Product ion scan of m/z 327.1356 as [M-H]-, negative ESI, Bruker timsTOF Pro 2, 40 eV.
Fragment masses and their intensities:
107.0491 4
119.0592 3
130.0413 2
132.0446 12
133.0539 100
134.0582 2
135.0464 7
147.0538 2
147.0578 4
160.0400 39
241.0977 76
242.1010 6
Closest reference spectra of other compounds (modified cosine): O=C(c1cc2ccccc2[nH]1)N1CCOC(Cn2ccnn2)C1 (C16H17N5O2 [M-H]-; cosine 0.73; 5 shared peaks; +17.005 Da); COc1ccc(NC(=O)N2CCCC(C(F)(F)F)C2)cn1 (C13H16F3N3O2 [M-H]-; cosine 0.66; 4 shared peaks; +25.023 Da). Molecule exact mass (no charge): 328.1423. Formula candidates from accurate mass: C10H22ClFN6O3 (+0.9 ppm), C18H20N2O4 (+1.7 ppm), C15H30ClFS2 (-10.0 ppm); 50 CHNOPSFCl formulas within 10 ppm. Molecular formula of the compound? C18H20N2O4. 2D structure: C1C(C(=O)OC)C(c2ccc(O)cc2)CN1C(=O)c1cccn1C.
